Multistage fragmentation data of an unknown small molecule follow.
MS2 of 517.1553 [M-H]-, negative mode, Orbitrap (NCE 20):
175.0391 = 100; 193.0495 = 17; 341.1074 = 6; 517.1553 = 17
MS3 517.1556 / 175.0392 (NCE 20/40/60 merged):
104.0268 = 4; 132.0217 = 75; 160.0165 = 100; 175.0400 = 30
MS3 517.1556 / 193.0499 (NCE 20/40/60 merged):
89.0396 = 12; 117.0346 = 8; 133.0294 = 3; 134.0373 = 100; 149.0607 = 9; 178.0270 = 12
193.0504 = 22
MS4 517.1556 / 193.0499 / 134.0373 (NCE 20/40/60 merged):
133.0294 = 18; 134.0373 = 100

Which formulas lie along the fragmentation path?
C22H29O14-, minus C12H22O11 gives C10H7O3-
C22H29O14-, minus C12H20O10 gives C10H9O4-, minus C2H3O2 gives C8H6O2-
So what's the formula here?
C22H30O14
Biosynthetic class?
Shikimates and Phenylpropanoids > Phenylpropanoids (C6-C3)
Output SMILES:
COc1cc(C=CC(=O)OC2C(O)C(CO)OC2(CO)OC2OC(CO)C(O)C(O)C2O)ccc1O
Compound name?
Sibiricose A5
From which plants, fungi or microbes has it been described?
Polygala tenuifolia, Polygala sibirica, among others
